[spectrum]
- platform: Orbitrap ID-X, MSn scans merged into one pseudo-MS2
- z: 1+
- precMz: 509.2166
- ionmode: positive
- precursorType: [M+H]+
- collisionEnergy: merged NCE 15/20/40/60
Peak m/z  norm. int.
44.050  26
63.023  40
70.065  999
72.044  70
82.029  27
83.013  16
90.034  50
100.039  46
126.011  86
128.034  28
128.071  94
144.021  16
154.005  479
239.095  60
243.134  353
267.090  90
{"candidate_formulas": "C20H29ClF4N8O (+0.8 ppm), C14H36N8O8S2 (-0.8 ppm), C24H33ClN4O6 (+0.9 ppm); 171 CHNOPSFCl formulas within 5 ppm", "formula": "C24H33ClN4O6", "fragments": "267.090 C13H16ClN2O2+, 243.134 C11H19N2O4+, 239.095 C12H16ClN2O+, 154.005 C7H5ClNO+, 128.071 C6H10NO2+, 126.011 C6H5ClN+, 72.044 C3H6NO+, 70.065 C4H8N+", "rdbe": "10", "class": "Amino acids, peptides, and analogues", "name": "Belnacasan", "smiles": "N(C(=O)C1CCCN1C(=O)C(NC(=O)c1ccc(N)c(Cl)c1)C(C)(C)C)C1CC(=O)OC1OCC"}
